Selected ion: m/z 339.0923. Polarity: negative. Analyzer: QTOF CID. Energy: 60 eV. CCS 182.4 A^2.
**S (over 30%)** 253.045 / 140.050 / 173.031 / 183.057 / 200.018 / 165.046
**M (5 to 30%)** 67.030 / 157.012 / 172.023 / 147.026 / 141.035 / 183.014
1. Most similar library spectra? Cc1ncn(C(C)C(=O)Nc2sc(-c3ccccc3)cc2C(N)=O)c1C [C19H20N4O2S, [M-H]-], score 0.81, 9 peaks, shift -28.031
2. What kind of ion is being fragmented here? [M-H]-
3. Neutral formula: C17H16N4O2S
4. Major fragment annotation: 253.045 C14H9N2OS-; 200.018 C11H6NOS-; 183.014 C11H5NS-; 173.031 C10H7NS-; 172.023 C10H6NS-; 157.012 C10H5S-; 67.030 C3H3N2-
5. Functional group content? amide; benzene ring; thiophene; pyrazole
6. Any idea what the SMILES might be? CC(C(=O)Nc1sc(-c2ccccc2)cc1C(N)=O)n1cccn1
